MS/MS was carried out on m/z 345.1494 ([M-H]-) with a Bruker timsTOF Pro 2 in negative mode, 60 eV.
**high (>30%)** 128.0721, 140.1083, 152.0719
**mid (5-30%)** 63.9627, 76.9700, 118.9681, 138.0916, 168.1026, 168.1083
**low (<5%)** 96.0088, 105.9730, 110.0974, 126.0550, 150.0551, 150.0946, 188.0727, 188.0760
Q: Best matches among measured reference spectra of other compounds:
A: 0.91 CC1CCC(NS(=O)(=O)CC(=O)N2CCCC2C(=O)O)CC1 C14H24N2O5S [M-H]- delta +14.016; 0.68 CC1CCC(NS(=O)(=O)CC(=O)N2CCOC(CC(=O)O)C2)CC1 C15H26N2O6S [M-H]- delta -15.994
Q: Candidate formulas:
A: C15H26N2O5S (+1.3 ppm), C18H25F3OS (-3.3 ppm), C16H19FN6O2 (+3.8 ppm), C11H25F2N4O4P (-4.3 ppm), C11H28ClN4O4P (+8.7 ppm); 65 CHNOPSFCl formulas within 10 ppm
Q: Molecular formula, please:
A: C15H26N2O5S
Q: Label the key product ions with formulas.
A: 152.0719 C8H10NO2-, 138.0916 C8H12NO-, 128.0721 C6H10NO2-, 118.9681 C2HNO3S-, 76.9700 CHO2S-
Q: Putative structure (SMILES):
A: C(=O)(CS(=O)(=O)NC1CCC(C)CC1)N1CCCCC1C(=O)O
